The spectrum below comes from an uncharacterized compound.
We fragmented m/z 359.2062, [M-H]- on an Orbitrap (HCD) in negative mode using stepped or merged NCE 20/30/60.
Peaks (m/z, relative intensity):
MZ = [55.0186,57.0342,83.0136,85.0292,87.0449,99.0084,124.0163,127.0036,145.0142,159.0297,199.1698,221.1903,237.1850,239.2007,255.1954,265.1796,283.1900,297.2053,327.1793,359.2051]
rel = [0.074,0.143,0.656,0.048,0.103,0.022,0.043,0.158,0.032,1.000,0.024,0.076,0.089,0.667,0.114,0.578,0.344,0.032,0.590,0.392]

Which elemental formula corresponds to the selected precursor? C18H31O7-. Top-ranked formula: C18H32O7. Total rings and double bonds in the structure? 3. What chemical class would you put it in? Tricarboxylic acids and derivatives. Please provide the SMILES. CCCCCCCCCCC(C(=O)O)C(O)(CCC(=O)OC)C(=O)O.
